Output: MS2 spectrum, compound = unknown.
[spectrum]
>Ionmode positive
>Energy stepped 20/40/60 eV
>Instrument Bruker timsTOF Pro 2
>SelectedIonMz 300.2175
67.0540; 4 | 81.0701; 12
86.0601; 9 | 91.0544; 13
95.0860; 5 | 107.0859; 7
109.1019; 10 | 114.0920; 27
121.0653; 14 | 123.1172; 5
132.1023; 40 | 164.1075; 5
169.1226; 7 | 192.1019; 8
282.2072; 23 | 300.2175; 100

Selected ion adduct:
[M+H]+
Ion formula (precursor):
C16H30NO4+
What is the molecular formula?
C16H29NO4
Calc. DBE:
3
Structure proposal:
CC(C)C1CC(CC(=O)N2CCOC(C(C)O)C2)CCO1
